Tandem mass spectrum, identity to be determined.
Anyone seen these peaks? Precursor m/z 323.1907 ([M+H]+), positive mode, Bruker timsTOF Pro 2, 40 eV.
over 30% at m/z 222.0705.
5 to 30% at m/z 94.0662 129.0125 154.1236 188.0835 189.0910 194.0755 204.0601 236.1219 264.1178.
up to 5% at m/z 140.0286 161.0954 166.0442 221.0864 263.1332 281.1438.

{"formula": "C16H26N4OS", "groups": "amide, aniline nitrogen, thioether, piperidine", "name": "1-[6-(propan-2-ylsulfanyl)pyridazin-3-yl]-N-propylpiperidine-3-carboxamide", "smiles": "CCCNC(=O)C1CCCN(c2ccc(SC(C)C)nn2)C1"}
